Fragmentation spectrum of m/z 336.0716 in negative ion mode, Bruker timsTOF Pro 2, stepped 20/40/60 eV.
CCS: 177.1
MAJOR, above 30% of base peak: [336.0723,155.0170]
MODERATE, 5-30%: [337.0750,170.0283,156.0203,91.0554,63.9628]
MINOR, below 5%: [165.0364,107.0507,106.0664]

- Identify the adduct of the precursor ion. [M-H]-
- Which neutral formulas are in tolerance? C8H18ClF2N5O3S (+0.5 ppm), C16H16FNO4S (+1.4 ppm), C11H19N3O5S2 (+6.7 ppm), C11H14F3N5O2S (-9.4 ppm), C12H12FN7O2S (+9.4 ppm); 83 CHNOPSFCl formulas within 10 ppm
- Predicted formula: C16H16FNO4S
- Molecular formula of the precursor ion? C16H15FNO4S-
- Calculate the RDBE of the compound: 9
- Top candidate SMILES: Cc1ccc(S(=O)(=O)NC(Cc2ccc(F)cc2)C(=O)O)cc1
